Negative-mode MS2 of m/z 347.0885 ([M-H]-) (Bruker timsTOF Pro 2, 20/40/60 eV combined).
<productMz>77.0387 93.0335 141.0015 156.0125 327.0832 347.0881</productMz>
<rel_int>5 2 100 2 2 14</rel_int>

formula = C14H18F2N2O4S
fragments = 141.0015 C6H5O2S-; 77.0387 C6H5-
smiles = O=C(CNS(=O)(=O)c1ccccc1)N1CCC(F)(F)C(CO)C1
